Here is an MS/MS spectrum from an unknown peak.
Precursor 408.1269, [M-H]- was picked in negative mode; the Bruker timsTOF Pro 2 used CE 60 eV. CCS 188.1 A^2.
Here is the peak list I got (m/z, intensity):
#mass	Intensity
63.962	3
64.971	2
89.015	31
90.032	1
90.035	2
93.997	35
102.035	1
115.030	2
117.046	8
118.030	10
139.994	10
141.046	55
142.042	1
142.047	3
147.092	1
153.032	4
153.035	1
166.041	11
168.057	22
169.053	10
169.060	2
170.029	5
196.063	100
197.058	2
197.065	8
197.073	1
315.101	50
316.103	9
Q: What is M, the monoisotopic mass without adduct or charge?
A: 409.1321
Q: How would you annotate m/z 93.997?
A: CH4NO2S-
Q: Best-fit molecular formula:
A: C19H19N7O2S
Q: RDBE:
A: 14
Q: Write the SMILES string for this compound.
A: CNS(=O)(=O)c1ccc(C(C)Nc2ccc3nnc(-c4ccccn4)n3n2)cc1
